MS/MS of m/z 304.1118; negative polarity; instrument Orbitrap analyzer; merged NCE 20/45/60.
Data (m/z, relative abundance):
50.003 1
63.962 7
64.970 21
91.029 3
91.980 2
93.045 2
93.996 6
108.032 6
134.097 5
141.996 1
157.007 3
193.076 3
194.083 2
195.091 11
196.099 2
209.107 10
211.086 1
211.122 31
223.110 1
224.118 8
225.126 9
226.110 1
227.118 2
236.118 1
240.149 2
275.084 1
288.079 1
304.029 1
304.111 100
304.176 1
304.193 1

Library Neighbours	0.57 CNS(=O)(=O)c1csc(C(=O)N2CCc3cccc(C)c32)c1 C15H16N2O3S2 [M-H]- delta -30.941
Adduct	[M-H]-
Candidate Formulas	C14H21ClFNO3 (-1.1 ppm), C15H19N3O2S (-2.4 ppm), C17H20ClNO2 (+2.7 ppm), C8H16FN9OS (+2.7 ppm); 22 CHNOPSFCl formulas within 5 ppm
Formula	C15H19N3O2S
Precursor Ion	C15H18N3O2S-
Class	Organoheterocyclic compounds > Pyridines and derivatives > Pyridinesulfonamides
Smiles	CNS(=O)(=O)c1cccnc1Nc1cccc(C(C)C)c1
